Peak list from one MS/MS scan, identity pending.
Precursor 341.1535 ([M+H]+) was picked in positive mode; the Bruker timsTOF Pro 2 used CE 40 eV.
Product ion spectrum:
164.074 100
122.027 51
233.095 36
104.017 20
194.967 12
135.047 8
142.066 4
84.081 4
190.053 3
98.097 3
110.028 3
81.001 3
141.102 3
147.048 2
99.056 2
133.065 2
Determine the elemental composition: C16H24N2O4S. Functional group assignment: urea; benzene ring. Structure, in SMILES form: Cc1cccc(OCCNC(=O)N2CCC(C)S(=O)(=O)CC2)c1.
